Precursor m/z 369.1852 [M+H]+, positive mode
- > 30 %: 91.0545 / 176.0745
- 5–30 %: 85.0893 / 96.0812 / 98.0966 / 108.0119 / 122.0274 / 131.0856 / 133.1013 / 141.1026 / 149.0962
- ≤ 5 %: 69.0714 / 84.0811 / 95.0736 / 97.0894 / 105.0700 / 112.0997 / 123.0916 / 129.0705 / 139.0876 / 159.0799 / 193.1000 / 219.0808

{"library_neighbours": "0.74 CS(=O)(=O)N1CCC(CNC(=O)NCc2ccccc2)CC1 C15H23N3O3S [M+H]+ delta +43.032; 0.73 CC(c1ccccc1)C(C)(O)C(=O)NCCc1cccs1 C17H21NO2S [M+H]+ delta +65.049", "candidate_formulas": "C18H25F5O2 (+1.2 ppm), C21H27F3S (-1.7 ppm), C16H22F2N6O2 (+1.9 ppm), C18H28N2O4S (+2.6 ppm), C20H29ClO4 (+6.8 ppm); 65 CHNOPSFCl formulas within 10 ppm", "formula": "C18H28N2O4S", "fragments": "176.0745 C7H14NO2S+, 122.0274 C3H8NO2S+, 91.0545 C7H7+", "diagnostic_ions": "91.0545 = benzyl/tropylium", "rdbe": "6", "smiles": "CC(c1ccccc1)C(C)(O)C(=O)NCC1CCN(S(C)(=O)=O)CC1", "instrument": "Bruker timsTOF Pro 2", "collision_energy": "40 eV", "ccs": "182.9"}
